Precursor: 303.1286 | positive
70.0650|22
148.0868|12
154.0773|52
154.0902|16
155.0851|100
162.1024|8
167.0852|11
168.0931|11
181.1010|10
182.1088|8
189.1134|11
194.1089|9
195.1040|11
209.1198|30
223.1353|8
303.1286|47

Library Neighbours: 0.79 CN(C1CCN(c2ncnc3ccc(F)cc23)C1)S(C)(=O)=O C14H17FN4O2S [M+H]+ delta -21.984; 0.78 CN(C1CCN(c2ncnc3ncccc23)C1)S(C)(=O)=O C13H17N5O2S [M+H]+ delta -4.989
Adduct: [M+H]+
Formula: C12H19FN4O2S
Fragments: 209.1198 C10H14FN4+; 195.1040 C9H12FN4+; 194.1089 C10H13FN3+; 189.1134 C10H13N4+; 168.0931 C8H11FN3+; 154.0773 C7H9FN3+; 148.0868 C8H10N3+; 70.0650 C4H8N+
Diagnostic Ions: 70.0650 = pyrrolinium (proline/pyrrolidine immonium)
Smiles: CCc1ncnc(N2CCC(N(C)S(C)(=O)=O)C2)c1F
Instrument: Orbitrap ID-X
Collision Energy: NCE 45%
